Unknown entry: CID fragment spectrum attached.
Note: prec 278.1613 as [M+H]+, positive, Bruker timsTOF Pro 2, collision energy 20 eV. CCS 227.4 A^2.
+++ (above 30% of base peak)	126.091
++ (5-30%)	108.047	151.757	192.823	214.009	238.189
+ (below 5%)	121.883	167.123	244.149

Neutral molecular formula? C13H19N5O2. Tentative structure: Cc1cc(CN2CCCC(O)(Cn3ccnn3)C2)no1.
